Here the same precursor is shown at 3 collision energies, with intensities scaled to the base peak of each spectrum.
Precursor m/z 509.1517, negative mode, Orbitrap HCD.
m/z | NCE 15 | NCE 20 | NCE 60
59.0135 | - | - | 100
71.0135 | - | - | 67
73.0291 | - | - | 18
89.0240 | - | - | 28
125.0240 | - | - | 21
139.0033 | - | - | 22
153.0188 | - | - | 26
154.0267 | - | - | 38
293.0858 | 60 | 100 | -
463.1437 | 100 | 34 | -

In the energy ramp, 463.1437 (C19H27O13-) starts as the base peak and 59.0135 (C2H3O2-) ends as it.
1. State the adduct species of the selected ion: [M+HCOO]-
2. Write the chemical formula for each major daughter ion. 463.1437 C19H27O13-; 154.0267 C7H6O4-; 153.0188 C7H5O4-; 139.0033 C6H3O4-; 125.0240 C6H5O3-; 89.0240 C3H5O3-; 73.0291 C3H5O2-; 71.0135 C3H3O2-
3. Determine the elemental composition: C19H28O13
4. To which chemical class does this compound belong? Organic oxygen compounds > Organooxygen compounds > Carbohydrates and carbohydrate conjugates
5. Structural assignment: COc1cc(OC2OC(COC3OCC(O)(CO)C3O)C(O)C(O)C2O)cc(OC)c1O
